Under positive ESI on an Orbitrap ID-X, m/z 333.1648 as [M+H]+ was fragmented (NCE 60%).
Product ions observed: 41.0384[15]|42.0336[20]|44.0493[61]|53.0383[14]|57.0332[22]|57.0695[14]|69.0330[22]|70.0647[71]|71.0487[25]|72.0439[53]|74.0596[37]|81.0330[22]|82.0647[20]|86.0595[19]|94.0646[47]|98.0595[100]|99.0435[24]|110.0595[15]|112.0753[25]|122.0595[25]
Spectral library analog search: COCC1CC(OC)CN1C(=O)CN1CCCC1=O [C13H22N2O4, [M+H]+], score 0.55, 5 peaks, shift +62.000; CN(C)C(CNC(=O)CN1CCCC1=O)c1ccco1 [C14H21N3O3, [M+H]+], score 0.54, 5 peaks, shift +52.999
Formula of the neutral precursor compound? C14H24N2O7
Product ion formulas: 98.0595 C5H8NO+, 94.0646 C6H8N+, 72.0439 C3H6NO+, 70.0647 C4H8N+, 44.0493 C2H6N+
The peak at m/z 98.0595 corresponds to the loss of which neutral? C9H17NO6
Class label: Dioxanes / 1,4-dioxanes
Annotation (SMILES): CNC1C(O)C(NC)C2OC3(O)C(=O)CC(C)OC3OC2C1O
Name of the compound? Spectinomycin
Anyone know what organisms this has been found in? Streptomyces spectabilis, Streptomyces netropsis, among others
